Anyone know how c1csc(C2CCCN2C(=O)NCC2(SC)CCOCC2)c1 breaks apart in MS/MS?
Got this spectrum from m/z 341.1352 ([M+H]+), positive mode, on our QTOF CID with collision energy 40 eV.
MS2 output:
137.043 999
70.065 468
97.065 312
97.011 128
103.055 123
180.049 112
135.027 99
115.058 54
Ion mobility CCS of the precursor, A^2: 173.8
